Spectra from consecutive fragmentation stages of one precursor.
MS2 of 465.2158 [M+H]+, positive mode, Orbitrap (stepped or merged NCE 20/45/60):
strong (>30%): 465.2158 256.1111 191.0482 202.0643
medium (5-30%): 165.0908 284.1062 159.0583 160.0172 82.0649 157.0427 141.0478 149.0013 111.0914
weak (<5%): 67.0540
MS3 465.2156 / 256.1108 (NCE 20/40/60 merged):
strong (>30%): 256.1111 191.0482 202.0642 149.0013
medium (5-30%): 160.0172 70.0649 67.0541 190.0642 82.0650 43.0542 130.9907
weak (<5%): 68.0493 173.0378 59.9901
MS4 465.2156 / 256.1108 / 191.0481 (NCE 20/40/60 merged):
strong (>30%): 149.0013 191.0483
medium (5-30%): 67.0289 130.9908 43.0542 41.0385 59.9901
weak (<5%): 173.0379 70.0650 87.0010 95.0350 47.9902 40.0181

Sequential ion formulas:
C22H33N4O5S+, minus C11H15NO3 gives C11H18N3O2S+
Q: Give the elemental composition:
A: C22H32N4O5S
Q: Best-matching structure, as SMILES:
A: COc1ccc(CCNC(=O)C2CCN(S(=O)(=O)c3cn(C(C)C)cn3)CC2)cc1OC
Q: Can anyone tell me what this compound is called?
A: N-[2-(3,4-DIMETHOXYPHENYL)ETHYL]-1-{[1-(PROPAN-2-YL)-1H-IMIDAZOL-4-YL]SULFONYL}PIPERIDINE-4-CARBOXAMIDE
